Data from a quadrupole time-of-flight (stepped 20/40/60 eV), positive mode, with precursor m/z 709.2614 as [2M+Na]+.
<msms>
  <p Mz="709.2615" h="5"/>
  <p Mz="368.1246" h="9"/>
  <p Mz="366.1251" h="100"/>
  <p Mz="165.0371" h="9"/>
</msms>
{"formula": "C18H21N3O2S", "smiles": "Cc1ccc(C2CC2C(=O)N2CCCC2c2noc(C3CC3)n2)s1", "name": "5-cyclopropyl-3-{1-[2-(5-methylthiophen-2-yl)cyclopropanecarbonyl]pyrrolidin-2-yl}-1,2,4-oxadiazole"}
